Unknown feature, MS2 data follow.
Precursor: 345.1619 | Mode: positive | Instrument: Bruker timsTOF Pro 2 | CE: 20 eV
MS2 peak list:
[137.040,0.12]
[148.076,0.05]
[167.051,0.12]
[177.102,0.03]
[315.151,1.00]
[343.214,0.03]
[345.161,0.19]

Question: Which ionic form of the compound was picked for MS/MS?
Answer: [M+H]+
Question: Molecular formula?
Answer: C19H21FN2O3
Question: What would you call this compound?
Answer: 4-({[(6-fluoro-2,4-dihydro-1,3-benzodioxin-8-yl)methyl](methyl)amino}methyl)-N-methylbenzamide
Question: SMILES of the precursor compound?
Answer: CNC(=O)c1ccc(CN(C)Cc2cc(F)cc3c2OCOC3)cc1
